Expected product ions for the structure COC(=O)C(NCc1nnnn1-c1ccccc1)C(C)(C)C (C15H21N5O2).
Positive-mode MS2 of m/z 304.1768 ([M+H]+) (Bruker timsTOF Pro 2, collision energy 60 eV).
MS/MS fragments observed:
65.0399 6
67.0545 5
69.0704 61
70.0673 3
73.0645 9
77.0385 34
79.0444 3
86.0954 3
92.0480 11
98.0969 100
100.1129 13
104.0505 18
118.0641 4
119.0613 14
130.1237 19
131.0610 20
